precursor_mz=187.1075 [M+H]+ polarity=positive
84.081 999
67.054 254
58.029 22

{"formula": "C8H14N2O3", "fragments": "84.081 C5H10N+; 67.054 C5H7+", "smiles": "CNC(=O)NC1(C(=O)O)CCCC1", "instrument": "Orbitrap ID-X", "collision_energy": "60% (normalized)"}
